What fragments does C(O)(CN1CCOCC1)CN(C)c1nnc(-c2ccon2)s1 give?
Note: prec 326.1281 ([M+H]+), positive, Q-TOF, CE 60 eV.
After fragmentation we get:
tall [over 30%]: [94.0167, 95.0245, 100.0763, 122.0356, 151.9918]
medium [5 to 30%]: [96.9861, 167.0392, 195.0342]
